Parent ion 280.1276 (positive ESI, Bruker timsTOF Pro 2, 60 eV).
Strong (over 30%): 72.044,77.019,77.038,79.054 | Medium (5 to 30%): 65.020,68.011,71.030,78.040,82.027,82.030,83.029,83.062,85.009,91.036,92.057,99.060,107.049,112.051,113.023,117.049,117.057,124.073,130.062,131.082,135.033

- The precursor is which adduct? [M+H]+
- What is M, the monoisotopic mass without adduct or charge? 279.1195
- Note: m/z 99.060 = C6H8F+
- Composition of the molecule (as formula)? C11H16F3N3O2
- Sum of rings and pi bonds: 4
- Annotated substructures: urea, trifluoromethyl
- Which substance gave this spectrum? 1-(3-methyl-1,2-oxazol-4-yl)-3-(1,1,1-trifluoro-3-methylpentan-2-yl)urea
- Annotated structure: CCC(C)C(NC(=O)Nc1conc1C)C(F)(F)F
